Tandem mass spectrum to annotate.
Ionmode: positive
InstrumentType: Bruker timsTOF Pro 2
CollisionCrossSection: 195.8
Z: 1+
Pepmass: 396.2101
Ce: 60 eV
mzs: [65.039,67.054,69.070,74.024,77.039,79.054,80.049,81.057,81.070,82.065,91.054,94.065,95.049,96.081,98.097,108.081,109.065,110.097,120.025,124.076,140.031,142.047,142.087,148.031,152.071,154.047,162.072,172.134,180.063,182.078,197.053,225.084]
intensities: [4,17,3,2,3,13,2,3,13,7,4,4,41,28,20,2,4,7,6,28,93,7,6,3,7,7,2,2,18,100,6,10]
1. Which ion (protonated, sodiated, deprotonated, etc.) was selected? [M+H]+
2. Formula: C20H27F2N3O3
3. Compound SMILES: O=C(NC1CCN(c2c(F)cccc2F)C1)N1CCC2(CC1)CC(O)CCO2
